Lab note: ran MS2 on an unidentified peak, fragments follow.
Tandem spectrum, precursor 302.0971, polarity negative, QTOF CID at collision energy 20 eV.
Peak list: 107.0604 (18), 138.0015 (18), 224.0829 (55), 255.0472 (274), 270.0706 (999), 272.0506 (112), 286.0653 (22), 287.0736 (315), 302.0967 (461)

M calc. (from [M-H]-): 302.0971 + 1.0073 = 303.1044 Da
45 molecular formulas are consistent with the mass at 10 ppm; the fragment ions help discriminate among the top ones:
C7H19ClFN7OS -0.2 ppm, 98%
C9H16F3N3O5 +0.6 ppm, 95%
C15H17N3O2S +0.8 ppm, 99%
Tied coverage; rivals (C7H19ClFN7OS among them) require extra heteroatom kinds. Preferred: C15H17N3O2S, +0.8 ppm, RDBE 9.
Consistent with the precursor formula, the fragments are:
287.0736 C14H13N3O2S-, loss of a methyl radical (CH3)
272.0506 C13H10N3O2S-, loss of C2H6
270.0706 C14H12N3OS-, loss of methanol (CH4O)
224.0829 C13H10N3O-, loss of C2H6OS
Cleaved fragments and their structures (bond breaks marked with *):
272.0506 *Oc1cc(S*)ccc1NC(=O)c1cc(C2CC2)[nH]n1
270.0706 *c1cc(SC)ccc1NC(=O)c1cc(C2CC2)[nH]n1
224.0829 *c1ccc(NC(=O)c2cc(C3CC3)[nH]n2)c(*)c1
Hence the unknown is COc1cc(SC)ccc1NC(=O)c1cc(C2CC2)[nH]n1, corresponding to C15H17N3O2S.
